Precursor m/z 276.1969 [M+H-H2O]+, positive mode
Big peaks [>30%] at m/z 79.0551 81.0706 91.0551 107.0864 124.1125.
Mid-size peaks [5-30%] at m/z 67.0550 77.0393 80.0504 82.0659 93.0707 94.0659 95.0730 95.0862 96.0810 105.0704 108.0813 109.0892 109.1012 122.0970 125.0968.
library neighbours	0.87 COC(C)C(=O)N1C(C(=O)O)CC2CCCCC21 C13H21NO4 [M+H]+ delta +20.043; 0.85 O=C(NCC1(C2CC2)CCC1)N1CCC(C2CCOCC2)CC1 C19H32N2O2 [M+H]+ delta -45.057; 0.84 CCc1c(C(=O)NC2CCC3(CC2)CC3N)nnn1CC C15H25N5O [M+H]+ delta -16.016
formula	C17H27NO3
fragments	124.1125 C8H14N+, 81.0706 C6H9+, 79.0551 C6H7+
smiles	O=C(NCC(O)(C1CC1)C1CC1)C1CCOC2(CCC2)C1
instrument	Bruker timsTOF Pro 2
collision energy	40 eV
ccs	167.0
